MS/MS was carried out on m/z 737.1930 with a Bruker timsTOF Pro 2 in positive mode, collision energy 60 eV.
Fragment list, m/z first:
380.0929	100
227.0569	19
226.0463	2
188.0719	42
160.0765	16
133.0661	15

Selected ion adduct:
[2M+Na]+
Molecular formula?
C19H19NO4S
Assign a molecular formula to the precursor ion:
C38H38N2NaO8S2+
Any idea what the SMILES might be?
COc1ccc(-c2nc(CS(=O)(=O)c3ccc(C)cc3C)co2)cc1
